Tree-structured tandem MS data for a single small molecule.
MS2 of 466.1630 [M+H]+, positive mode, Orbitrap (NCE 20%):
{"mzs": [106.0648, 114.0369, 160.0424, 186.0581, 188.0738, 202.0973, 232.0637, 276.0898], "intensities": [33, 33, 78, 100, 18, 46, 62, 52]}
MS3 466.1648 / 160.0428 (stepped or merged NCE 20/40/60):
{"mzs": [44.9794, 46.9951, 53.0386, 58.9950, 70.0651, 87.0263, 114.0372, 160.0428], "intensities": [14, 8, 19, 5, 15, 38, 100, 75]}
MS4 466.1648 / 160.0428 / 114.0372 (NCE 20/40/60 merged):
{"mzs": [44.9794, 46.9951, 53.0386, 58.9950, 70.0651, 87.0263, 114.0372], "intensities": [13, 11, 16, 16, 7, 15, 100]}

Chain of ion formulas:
C21H28N3O7S+, minus C15H18N2O5 gives C6H10NO2S+, minus CH2O2 gives C5H8NS+
Elemental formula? C21H27N3O7S
What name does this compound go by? bacampicillin
Report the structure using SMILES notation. CCOC(=O)OC(C)OC(=O)C1N2C(=O)C(NC(=O)C(N)c3ccccc3)C2SC1(C)C
